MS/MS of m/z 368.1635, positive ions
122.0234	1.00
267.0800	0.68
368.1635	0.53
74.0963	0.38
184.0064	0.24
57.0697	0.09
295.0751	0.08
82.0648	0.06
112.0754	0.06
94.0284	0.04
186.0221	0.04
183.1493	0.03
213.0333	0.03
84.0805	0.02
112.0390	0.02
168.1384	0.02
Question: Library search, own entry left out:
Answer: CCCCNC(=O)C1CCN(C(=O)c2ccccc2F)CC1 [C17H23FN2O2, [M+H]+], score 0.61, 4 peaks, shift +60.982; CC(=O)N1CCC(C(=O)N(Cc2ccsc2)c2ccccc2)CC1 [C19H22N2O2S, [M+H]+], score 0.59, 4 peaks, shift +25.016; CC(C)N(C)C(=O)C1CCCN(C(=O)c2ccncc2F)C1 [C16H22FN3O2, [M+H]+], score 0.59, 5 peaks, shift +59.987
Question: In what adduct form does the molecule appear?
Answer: [M+H]+
Question: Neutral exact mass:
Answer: 367.1566
Question: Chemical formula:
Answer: C17H25N3O4S
Question: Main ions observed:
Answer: 267.0800 C12H15N2O3S+; 184.0064 C7H6NO3S+; 74.0963 C4H12N+
Question: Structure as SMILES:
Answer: CC(C)CNC(=O)C1CCN(C(=O)c2ccc(S(C)(=O)=O)nc2)CC1
Question: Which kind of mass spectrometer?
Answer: Orbitrap ID-X
Question: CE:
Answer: merged NCE 20/30/60
